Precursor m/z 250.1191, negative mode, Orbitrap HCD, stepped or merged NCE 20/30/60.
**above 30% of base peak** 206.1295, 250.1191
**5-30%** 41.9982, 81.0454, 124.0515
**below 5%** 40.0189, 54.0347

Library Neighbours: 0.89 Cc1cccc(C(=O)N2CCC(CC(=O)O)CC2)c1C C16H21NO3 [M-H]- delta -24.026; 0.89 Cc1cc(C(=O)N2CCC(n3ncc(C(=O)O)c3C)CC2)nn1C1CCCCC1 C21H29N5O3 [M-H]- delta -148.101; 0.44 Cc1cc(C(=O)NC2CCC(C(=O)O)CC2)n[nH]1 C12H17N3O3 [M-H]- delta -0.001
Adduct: [M-H]-
Formula: C12H17N3O3
Fragments: 206.1295 C11H16N3O-; 124.0515 C5H6N3O-; 81.0454 C4H5N2-; 41.9982 CNO-
Groups: carboxylic acid; amide; piperidine; imidazole
Smiles: Cn1cnc(C(=O)N2CCCC(C)(C(=O)O)C2)c1
